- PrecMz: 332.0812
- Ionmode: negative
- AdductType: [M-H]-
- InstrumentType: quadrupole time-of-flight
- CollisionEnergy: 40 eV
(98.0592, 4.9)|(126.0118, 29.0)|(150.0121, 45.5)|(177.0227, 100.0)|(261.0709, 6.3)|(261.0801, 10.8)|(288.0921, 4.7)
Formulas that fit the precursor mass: C16H16ClN3O3 (+1.4 ppm), C14H15N5O3S (-3.3 ppm), C11H25Cl2N3S2 (+5.3 ppm), C11H22ClFNO5P (-7.0 ppm), C9H21ClN3O6P (+8.5 ppm); 73 CHNOPSFCl formulas within 10 ppm. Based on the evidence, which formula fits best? C16H16ClN3O3. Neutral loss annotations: CO2 (carbon dioxide) to 288.0921. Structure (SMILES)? CC1(C(=O)O)CCN(C(=O)c2cnn(-c3ccc(Cl)cc3)c2)C1.
